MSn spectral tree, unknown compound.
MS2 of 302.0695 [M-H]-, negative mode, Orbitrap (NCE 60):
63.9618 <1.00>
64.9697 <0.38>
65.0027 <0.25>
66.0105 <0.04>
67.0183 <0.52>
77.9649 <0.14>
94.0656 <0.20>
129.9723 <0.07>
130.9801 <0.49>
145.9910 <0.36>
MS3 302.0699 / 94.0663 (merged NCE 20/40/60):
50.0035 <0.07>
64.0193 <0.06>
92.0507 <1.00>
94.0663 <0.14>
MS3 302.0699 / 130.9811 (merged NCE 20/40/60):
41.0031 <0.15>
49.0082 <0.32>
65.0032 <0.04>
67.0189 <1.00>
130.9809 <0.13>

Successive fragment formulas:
C12H16NO6S-, minus C6H8O6S gives C6H8N-
C12H16NO6S-, minus C8H13NO3 gives C4H3O3S-
formula	C12H17NO6S
smiles	COCC1(C(=O)O)CCN(S(=O)(=O)c2ccoc2)CC1
